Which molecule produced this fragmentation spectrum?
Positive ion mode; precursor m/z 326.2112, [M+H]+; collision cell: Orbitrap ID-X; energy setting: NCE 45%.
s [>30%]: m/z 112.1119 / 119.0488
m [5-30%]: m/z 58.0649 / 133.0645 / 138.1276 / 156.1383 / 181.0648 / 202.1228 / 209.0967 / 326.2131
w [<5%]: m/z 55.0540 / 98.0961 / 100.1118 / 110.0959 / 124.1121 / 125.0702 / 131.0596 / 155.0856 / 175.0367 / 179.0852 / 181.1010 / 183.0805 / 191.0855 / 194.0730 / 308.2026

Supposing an [M+H]+ ion, M works out to 326.2112 - 1.0073 = 325.2039 Da.
5 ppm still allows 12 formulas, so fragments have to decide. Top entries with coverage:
C11H25F2N7O2 +0.4 ppm, 77%
C21H27NO2 -0.8 ppm, 96%
C12H29FN5O2P -1.1 ppm, 75%
C14H24FN7O +4.0 ppm, 92%
C18H28FNO3 -4.3 ppm, 88%
The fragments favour C21H27NO2 (-0.8 ppm; RDBE 9).
Subformula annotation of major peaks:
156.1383 C9H18NO+, loss of C12H10O
138.1276 C9H16N+, loss of C12H12O2
119.0488 C8H7O+, loss of C13H21NO
112.1119 C7H14N+, loss of C14H14O2
58.0649 C3H8N+, loss of C18H20O2
Everything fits C1CCCCN(CC(O)COc2ccccc2-c2ccccc2)C1, a C21H27NO2 molecule.
